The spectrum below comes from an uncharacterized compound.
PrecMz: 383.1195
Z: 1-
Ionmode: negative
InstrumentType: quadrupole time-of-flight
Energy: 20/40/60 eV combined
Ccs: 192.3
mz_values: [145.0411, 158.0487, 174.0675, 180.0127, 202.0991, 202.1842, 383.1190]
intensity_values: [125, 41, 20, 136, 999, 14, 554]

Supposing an [M-H]- ion, M works out to 383.1195 + 1.0073 = 384.1268 Da.
Elemental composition C19H20N4O3S (+3.0 ppm, RDBE 12), picked from 132 formulas within 10 ppm.
Assign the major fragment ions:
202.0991 C11H12N3O-, loss of C8H7NO2S
180.0127 C8H6NO2S-, loss of C11H13N3O
158.0487 C9H6N2O-, loss of C10H13N2O2S
145.0411 C8H5N2O-, loss of C11H14N2O2S
Rough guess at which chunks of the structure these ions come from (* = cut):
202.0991 *N(CC)Cc1nc2ccccc2c(=O)[nH]1
180.0127 *C(=O)CNC(=O)c1ccc(C)s1
158.0487 *Cc1nc2ccccc2c(=O)[nH]1
145.0411 *c1nc2ccccc2c(=O)[nH]1
So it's O=c1[nH]c(CN(CC)C(=O)CNC(=O)c2ccc(C)s2)nc2ccccc12, which fits C19H20N4O3S.
